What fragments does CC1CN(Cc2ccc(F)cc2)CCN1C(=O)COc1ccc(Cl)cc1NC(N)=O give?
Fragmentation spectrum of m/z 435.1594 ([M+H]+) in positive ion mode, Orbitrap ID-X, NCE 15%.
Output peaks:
Ion m/z;relative abundance
109.0449;384
209.1452;386
308.0812;26
374.1436;370
392.1535;21
418.1336;1000
435.1599;177
